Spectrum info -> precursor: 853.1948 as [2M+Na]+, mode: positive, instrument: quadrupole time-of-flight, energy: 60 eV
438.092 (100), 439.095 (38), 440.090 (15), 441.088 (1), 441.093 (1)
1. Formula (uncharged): C20H21N3O3S2
